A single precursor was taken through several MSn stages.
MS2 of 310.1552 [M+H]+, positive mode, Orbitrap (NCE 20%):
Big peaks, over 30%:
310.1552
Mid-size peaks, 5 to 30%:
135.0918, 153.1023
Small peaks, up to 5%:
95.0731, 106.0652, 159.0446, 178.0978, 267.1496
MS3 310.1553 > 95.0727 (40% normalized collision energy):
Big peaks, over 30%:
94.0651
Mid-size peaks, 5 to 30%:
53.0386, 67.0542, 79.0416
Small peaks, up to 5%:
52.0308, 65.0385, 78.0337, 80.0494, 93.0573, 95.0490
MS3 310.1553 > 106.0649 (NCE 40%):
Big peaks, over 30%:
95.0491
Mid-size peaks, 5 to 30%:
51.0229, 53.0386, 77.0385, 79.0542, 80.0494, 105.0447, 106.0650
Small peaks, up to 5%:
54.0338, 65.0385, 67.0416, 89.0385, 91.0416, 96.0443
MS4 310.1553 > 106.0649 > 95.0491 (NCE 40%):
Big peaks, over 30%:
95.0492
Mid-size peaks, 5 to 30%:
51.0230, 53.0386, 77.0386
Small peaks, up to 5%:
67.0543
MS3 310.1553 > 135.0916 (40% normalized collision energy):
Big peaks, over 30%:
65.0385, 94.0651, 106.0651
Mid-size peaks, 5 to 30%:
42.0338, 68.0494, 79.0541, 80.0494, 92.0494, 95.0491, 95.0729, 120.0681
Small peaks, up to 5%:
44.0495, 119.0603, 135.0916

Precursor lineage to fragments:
C18H20N3O2+ -(C11H12N2O2)-> C7H8N+
C18H20N3O2+ -(C10H9NO2)-> C8H11N2+
1. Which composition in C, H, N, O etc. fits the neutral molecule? C18H19N3O2
2. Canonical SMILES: Cc1c(C(=O)NCc2cccc(N(C)C)n2)oc2ccccc12
